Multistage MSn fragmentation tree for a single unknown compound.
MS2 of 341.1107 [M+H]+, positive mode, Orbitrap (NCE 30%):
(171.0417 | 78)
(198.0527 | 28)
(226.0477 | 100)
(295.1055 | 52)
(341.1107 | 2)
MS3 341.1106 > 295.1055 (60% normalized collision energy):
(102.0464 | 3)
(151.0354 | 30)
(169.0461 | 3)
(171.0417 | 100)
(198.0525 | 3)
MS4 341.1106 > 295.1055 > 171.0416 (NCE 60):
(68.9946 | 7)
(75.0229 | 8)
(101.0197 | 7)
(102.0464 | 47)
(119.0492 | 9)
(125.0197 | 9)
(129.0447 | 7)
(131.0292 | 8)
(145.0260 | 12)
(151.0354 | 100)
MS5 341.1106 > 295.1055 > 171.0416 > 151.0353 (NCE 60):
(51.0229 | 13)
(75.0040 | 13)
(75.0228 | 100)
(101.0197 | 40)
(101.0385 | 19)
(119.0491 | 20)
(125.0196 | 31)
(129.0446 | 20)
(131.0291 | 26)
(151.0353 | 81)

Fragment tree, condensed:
C16H16F3N2O3+ -(CH2O2)-> C15H14F3N2O+
Q: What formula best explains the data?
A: C16H15F3N2O3
Q: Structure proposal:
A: O=C(O)C1CCCN1Cc1coc(-c2ccccc2C(F)(F)F)n1
